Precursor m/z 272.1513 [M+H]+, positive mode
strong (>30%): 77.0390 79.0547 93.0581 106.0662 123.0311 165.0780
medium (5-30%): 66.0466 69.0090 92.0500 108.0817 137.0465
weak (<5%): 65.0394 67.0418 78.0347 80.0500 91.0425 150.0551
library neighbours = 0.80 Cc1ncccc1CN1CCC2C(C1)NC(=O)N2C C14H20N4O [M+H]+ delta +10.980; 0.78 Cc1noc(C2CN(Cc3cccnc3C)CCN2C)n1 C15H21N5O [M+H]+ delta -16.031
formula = C14H17N5O
fragments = 165.0780 C7H9N4O+, 137.0465 C5H5N4O+, 123.0311 C4H3N4O+, 108.0817 C7H10N+, 106.0662 C7H8N+, 93.0581 C6H7N+, 92.0500 C6H6N+, 77.0390 C6H5+
smiles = CCc1ccnc(C(=O)Nc2nnc3n2CCCC3)c1
name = 4-ethyl-N-{5H,6H,7H,8H-[1,2,4]triazolo[4,3-a]pyridin-3-yl}pyridine-2-carboxamide
instrument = Bruker timsTOF Pro 2
collision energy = 60 eV
ccs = 164.3
